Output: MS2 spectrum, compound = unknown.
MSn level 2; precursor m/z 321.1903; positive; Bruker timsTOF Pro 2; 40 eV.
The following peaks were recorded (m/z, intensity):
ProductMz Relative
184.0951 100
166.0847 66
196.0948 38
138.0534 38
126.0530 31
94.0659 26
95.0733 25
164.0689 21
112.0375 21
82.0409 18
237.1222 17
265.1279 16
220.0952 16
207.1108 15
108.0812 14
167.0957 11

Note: [M+H]+ assumed; M = 321.1903 - 1.0073 = 320.1830 Da.
Formula: C14H23F3N4O, +2.0 ppm, RDBE 4 (one of 21 candidates at 10 ppm).
Main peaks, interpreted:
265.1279 C10H16F3N4O+, loss of butene (C4H8)
196.0948 C8H13F3NO+, loss of C6H11N3
184.0951 C7H13F3NO+, loss of C7H11N3
166.0847 C7H11F3N+, loss of C7H13N3O
164.0689 C7H9F3N+, loss of C7H15N3O
138.0534 C5H7F3N+, loss of C9H17N3O
126.0530 C4H7F3N+, loss of C10H17N3O
112.0375 C3H5F3N+, loss of C11H19N3O
108.0812 C7H10N+, loss of C7H14F3N3O
Candidate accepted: CC(C)(C)n1cc(CN2CCCC(CO)C2C(F)(F)F)nn1, C14H23F3N4O.
